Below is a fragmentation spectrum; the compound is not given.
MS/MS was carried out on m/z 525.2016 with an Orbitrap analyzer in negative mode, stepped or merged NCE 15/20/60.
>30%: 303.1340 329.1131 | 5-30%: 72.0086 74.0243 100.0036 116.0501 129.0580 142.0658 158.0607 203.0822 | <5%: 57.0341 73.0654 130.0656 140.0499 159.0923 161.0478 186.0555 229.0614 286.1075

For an [M-H]- ion, the uncharged species has mass 525.2016 + 1.0073 = 526.2089 Da.
Q: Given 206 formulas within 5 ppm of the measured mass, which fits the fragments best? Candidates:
C24H27FN8O5 +0.1 ppm, 100%
C26H30F4N2O5 -0.4 ppm, 100%
C31H30N2O6 -2.9 ppm, 100%
Fragment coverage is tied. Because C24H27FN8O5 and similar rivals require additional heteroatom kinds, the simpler C31H30N2O6 is chosen (-2.9 ppm; RDBE 18).
Explaining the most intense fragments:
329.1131 C17H17N2O5-, loss of C14H12O
303.1340 C16H19N2O4-, loss of C15H10O2
203.0822 C11H11N2O2-, loss of C20H18O4
158.0607 C10H8NO-, loss of C21H21NO5
142.0658 C10H8N-, loss of C21H21NO6
116.0501 C8H6N-, loss of C23H23NO6
100.0036 C3H2NO3-, loss of C28H27NO3
74.0243 C2H4NO2-, loss of C29H25NO4; glycinate
72.0086 C2H2NO2-, loss of C29H27NO4
Annotation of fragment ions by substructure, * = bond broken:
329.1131 *C(=O)NC(Cc1cn(C(=O)OC(C)(C)C)c2ccccc12)C(=O)O
303.1340 *NC(Cc1cn(C(=O)OC(C)(C)C)c2ccccc12)C(=O)O
203.0822 *NC(Cc1cn(*)c2ccccc12)C(=O)O
158.0607 *Cc1cn(C(*)=O)c2ccccc12
Thus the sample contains Fmoc-D-Trp(Boc)-OH (C31H30N2O6), drawn as CC(C)(C)OC(=O)n1cc(CC(NC(=O)OCC2c3ccccc3-c3ccccc32)C(=O)O)c2ccccc21.
Compound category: Fluorenes
